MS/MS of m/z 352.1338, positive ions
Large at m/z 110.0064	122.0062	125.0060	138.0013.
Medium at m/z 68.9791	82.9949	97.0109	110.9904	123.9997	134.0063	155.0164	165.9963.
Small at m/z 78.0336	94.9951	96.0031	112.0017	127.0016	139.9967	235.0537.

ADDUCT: [M+H]+
FORMULA: C16H21N3O4S
SMILES: COCc1ccsc1C(=O)N1CCOCC1c1nnc(C(C)C)o1
INSTRUMENT: Bruker timsTOF Pro 2
COLLISION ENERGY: 60 eV
CCS: 178.2
